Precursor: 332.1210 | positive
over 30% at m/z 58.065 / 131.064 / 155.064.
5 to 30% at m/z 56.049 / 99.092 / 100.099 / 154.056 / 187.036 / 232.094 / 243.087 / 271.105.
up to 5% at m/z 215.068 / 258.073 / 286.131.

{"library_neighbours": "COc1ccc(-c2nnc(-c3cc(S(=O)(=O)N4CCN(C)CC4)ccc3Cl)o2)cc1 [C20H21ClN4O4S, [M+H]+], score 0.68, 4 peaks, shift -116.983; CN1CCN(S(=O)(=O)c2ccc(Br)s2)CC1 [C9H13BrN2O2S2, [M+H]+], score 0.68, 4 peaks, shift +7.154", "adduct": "[M+H]+", "neutral_mass": "331.1137", "formula": "C12H21N5O2S2", "smiles": "CNC(=C[N+](=O)[O-])NCCSCc1csc(CN(C)C)n1", "name": "Axid Ar", "instrument": "Orbitrap ID-X", "collision_energy": "NCE 30%"}
